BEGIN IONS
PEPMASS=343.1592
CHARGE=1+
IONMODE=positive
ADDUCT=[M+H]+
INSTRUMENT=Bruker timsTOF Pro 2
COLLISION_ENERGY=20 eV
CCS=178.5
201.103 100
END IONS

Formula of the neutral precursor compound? C18H22N4OS. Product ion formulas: 201.103 C12H13N2O+. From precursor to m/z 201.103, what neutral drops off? C6H10N2S. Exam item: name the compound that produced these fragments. 1,5-dimethyl-4-({methyl[2-(1,3-thiazol-2-yl)ethyl]amino}methyl)-2-phenyl-2,3-dihydro-1H-pyrazol-3-one. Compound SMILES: Cc1c(CN(C)CCc2nccs2)c(=O)n(-c2ccccc2)n1C.
